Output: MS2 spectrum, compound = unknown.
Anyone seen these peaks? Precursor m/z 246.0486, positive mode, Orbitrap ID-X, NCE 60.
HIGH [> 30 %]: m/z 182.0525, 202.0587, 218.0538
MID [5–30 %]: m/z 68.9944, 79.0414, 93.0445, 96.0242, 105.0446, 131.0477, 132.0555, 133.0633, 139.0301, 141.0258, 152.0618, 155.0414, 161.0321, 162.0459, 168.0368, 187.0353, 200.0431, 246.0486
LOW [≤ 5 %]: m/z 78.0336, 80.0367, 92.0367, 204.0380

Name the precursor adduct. [M+H]+
Assigned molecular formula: C9H6F3N3O2
Structural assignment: Cn1c(C(F)(F)F)nc2cncc(C(=O)O)c21
